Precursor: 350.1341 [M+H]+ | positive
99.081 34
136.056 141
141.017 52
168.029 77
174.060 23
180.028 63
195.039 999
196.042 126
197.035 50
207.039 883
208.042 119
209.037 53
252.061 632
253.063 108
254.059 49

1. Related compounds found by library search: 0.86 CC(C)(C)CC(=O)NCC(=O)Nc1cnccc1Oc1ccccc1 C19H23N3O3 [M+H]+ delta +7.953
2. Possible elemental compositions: C17H20FN3O2S (+2.3 ppm), C10H20F4N5O2P (-6.4 ppm), C15H19F4N3S (+9.3 ppm), C16H19F4NO3 (-9.4 ppm); 76 CHNOPSFCl formulas within 10 ppm
3. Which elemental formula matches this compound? C17H20FN3O2S
4. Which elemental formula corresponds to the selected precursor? C17H21FN3O2S+
5. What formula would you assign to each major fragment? 252.061 C11H11FN3OS+; 207.039 C10H8FN2S+; 195.039 C9H8FN2S+
6. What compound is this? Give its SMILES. C(C(=O)NCC(=O)Nc1scnc1-c1ccc(F)cc1)C(C)(C)C
7. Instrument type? Bruker timsTOF Pro 2
8. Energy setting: 40 eV
9. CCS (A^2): 180.6
